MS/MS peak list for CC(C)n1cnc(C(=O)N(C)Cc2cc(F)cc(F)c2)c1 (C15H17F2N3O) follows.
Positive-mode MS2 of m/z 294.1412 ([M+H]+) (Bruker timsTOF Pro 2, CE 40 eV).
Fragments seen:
95.0242 (1.00) 127.0361 (0.09) 137.0717 (0.42) 195.0735 (0.02)
CCS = 168.7
